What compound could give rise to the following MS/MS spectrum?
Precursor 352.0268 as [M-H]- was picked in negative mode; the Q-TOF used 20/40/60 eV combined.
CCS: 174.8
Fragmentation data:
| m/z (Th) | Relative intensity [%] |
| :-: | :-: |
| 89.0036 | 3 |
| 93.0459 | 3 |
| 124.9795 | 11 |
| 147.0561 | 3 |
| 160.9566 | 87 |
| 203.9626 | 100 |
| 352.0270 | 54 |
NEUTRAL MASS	353.0334
FORMULA	C15H13Cl2N3O3
GROUPS	amide, phenol, benzene ring, pyridine, aryl chloride
SMILES	O=C(CCNC(=O)c1c(O)cc(Cl)cc1Cl)Nc1ccncc1
